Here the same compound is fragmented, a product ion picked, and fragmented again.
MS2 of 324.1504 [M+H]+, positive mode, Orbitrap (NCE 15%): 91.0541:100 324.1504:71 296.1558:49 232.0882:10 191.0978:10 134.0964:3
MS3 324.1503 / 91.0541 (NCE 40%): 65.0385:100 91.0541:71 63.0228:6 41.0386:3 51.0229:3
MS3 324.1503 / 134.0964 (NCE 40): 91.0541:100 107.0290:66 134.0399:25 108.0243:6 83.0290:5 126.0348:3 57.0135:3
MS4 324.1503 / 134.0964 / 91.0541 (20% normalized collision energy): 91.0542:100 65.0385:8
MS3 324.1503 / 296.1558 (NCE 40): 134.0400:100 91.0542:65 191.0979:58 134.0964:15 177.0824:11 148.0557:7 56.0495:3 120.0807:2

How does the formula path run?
C19H19FN3O+, minus C12H12FN3O gives C7H7+
C19H19FN3O+, minus C10H7FN2O gives C9H12N+, minus C2H5N gives C7H7+
C19H19FN3O+, minus CO gives C18H19FN3+
1. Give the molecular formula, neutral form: C19H18FN3O
2. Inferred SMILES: N#Cc1ccc(CN2CCN(Cc3ccccc3)C(=O)C2)c(F)c1
